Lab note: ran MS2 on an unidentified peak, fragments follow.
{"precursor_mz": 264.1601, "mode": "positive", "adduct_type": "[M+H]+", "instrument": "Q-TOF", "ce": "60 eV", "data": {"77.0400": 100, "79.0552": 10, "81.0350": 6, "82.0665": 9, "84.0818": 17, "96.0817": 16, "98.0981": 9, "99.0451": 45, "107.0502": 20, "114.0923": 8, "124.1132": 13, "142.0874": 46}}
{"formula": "C15H21NO3", "smiles": "O=C(O)C1CCCN(CCCOc2ccccc2)C1"}
